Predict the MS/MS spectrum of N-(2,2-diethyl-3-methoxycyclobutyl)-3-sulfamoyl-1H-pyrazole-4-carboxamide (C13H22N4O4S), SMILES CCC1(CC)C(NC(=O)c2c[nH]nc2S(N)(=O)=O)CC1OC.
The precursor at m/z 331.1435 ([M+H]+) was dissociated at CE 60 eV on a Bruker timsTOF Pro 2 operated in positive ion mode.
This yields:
67.0548 35 C5H7+
68.0137 12 C3H2NO+
77.0388 13
79.0547 38 C6H7+
79.9810 6 H2NO2S+
81.0704 44 C6H9+
82.0655 12
84.0812 15
91.0543 12 C7H7+
95.0242 11 C4H3N2O+
109.1016 31 C8H13+
111.0191 30
126.1283 23 C8H16N+
155.9866 52 C4H2N3O2S+
156.9706 10 C4HN2O3S+
173.9971 100 C4H4N3O3S+
